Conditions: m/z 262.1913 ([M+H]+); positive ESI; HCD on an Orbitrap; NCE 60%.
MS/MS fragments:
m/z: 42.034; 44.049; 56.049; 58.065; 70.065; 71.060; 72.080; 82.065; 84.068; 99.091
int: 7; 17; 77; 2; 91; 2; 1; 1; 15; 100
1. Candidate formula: C15H23N3O
2. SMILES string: Cc1cc(C)c(NC(=O)CN2CCNCC2)c(C)c1
